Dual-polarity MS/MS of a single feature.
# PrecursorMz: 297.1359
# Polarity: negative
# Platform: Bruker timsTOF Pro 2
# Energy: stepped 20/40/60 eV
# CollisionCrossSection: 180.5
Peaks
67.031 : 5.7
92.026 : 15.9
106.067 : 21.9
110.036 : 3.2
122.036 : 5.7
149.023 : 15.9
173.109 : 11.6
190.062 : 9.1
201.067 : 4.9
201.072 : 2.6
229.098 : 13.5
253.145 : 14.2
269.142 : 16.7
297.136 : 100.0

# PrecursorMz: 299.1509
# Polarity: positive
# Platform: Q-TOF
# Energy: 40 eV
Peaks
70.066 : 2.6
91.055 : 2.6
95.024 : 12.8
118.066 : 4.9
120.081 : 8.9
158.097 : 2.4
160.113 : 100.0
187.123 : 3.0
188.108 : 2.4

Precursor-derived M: 298.1432 from 297.1359 as [M-H]-, 298.1436 from 299.1509 as [M+H]+.
- What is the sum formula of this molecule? C16H18N4O2
- Key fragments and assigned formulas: from the [M-H]- precursor, 269.142 C15H17N4O-, 253.145 C15H17N4-, 149.023 C6H3N3O2-, 106.067 C7H8N-, 92.026 C4H2N3-
- Any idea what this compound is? N-[1-(4-methylphenyl)-2-oxopiperidin-3-yl]-1H-pyrazole-3-carboxamide
- Can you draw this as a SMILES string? Cc1ccc(N2CCCC(NC(=O)c3cc[nH]n3)C2=O)cc1
